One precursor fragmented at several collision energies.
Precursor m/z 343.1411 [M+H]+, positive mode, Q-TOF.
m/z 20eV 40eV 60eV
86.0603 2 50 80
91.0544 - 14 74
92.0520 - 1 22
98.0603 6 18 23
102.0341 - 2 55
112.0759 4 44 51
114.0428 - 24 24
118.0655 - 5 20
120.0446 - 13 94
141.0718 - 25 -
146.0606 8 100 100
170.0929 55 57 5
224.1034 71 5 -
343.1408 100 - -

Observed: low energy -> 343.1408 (C17H19N4O4+) base peak; high energy -> 146.0606 (C9H8NO+) base peak.
Main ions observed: 224.1034 C10H14N3O3+; 170.0929 C7H12N3O2+; 146.0606 C9H8NO+; 120.0446 C7H6NO+; 118.0655 C8H8N+; 114.0428 C4H6N2O2+; 112.0759 C6H10NO+; 102.0341 C7H4N+
Empirical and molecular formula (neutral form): C17H18N4O4
Report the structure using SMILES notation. Cc1nnc(C2CN(C(=O)C(C)Oc3ccccc3C#N)CCO2)o1
